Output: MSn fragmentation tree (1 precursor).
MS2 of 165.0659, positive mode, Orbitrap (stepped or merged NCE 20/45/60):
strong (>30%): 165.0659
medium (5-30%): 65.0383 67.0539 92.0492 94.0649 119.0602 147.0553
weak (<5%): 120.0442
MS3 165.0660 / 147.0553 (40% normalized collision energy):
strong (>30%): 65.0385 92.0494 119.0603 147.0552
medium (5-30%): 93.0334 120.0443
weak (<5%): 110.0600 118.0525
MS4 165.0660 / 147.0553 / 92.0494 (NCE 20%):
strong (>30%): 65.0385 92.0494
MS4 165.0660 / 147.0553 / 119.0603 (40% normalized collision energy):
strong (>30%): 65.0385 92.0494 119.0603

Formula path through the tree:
C8H9N2O2+, minus H2O gives C8H7N2O+, minus C2HNO gives C6H6N+
C8H9N2O2+, minus H2O gives C8H7N2O+, minus CO gives C7H7N2+
{"adduct": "[M+H]+", "formula": "C8H8N2O2", "smiles": "O=C(O)c1cncnc1C1CC1"}
